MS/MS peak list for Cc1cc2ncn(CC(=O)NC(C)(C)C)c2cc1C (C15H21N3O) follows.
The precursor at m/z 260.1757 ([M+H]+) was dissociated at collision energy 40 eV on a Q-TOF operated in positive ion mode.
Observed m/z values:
132.082[21]
145.077[25] (C9H9N2+)
146.084[32] (C9H10N2+)
147.092[999] (C9H11N2+)
159.092[572] (C10H11N2+)
187.087[113] (C11H11N2O+)
204.114[685] (C11H14N3O+)
